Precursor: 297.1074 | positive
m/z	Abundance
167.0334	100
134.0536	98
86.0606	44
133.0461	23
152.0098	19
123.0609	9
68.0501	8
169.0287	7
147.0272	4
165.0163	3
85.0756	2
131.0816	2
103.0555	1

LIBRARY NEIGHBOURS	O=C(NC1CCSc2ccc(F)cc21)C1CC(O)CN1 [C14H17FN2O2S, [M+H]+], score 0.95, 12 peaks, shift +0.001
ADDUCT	[M+H]+
FORMULA	C14H17FN2O2S
RDBE	7
GROUPS	amide; alcohol; secondary amine; thioether; benzene ring; pyrrolidine; aryl fluoride
SMILES	O=C(NC1CCSc2c(F)cccc21)C1CC(O)CN1
INSTRUMENT	Bruker timsTOF Pro 2
COLLISION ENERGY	40 eV
CCS	171.1
